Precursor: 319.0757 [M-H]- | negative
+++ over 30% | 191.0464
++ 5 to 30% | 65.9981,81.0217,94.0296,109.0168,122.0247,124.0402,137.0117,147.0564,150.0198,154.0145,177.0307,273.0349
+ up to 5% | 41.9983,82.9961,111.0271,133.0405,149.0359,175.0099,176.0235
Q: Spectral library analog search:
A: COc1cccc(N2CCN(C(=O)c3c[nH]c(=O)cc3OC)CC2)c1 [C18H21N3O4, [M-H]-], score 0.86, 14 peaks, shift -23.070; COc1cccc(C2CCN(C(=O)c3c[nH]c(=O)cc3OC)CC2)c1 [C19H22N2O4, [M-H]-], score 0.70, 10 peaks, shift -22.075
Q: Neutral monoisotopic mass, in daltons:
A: 320.0831
Q: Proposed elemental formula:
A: C15H16N2O4S
Q: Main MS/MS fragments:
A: 191.0464 C9H7N2O3-, 137.0117 C6H3NO3-, 109.0168 C5H3NO2-, 81.0217 C4H3NO-, 65.9981 C3NO-
Q: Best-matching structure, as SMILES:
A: COc1cc(=O)[nH]cc1C(=O)N1CCOC(c2ccsc2)C1
Q: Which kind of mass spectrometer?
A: Orbitrap ID-X
Q: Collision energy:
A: 60% (normalized)
